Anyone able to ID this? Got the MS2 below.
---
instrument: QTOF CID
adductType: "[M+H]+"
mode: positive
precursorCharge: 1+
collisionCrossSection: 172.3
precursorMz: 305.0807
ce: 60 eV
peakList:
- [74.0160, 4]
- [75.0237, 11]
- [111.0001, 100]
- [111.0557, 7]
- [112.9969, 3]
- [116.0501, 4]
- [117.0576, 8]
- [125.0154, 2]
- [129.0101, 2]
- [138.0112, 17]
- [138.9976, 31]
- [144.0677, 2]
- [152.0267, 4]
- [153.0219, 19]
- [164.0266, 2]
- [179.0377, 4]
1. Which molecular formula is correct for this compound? C14H13ClN4O2
2. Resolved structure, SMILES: Cc1noc(CCCc2nnc(-c3cccc(Cl)c3)o2)n1
